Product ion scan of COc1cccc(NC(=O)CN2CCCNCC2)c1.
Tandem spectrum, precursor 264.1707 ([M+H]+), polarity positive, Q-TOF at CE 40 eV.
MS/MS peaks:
70.066 (120), 82.065 (222), 83.061 (25), 84.081 (307), 96.081 (117), 98.084 (52), 113.108 (999), 136.077 (167)
